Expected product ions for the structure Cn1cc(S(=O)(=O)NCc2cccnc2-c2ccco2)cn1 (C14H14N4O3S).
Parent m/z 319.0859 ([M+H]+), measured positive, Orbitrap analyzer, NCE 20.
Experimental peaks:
mz,intensity,formula
130.0651,5,C9H8N+
158.0600,34,C10H8NO+
162.9737,2,
180.9843,5,
319.0857,100,C14H15N4O3S+
